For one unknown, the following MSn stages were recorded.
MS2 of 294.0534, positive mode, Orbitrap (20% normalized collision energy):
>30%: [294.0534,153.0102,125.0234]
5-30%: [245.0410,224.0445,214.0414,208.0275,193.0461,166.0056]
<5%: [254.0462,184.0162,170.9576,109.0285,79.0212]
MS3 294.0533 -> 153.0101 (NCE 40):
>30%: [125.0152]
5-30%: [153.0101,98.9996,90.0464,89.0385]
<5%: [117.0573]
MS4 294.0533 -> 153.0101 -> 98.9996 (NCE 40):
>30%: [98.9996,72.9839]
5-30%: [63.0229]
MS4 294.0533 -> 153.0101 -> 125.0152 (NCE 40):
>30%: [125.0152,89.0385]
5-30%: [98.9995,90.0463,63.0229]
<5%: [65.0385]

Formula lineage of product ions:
C14H13ClNO4+ -(C6H7NO3)-> C8H6ClO+ -(C3H2O)-> C5H4Cl+
C14H13ClNO4+ -(C6H7NO3)-> C8H6ClO+ -(CO)-> C7H6Cl+
Adduct	[M+H]+
Formula	C14H12ClNO4
Smiles	Cc1cc(Cl)ccc1C(=O)NCc1ccc(C(=O)O)o1
